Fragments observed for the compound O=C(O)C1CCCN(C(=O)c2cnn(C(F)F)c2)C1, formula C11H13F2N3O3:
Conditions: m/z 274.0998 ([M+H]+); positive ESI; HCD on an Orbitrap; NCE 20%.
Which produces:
145.0209 100 C5H3F2N2O+
256.0896 86 C11H12F2N3O2+
274.1003 41 C11H14F2N3O3+
228.0948 20 C10H12F2N3O+
112.0757 10 C6H10NO+
84.0808 7 C5H10N+
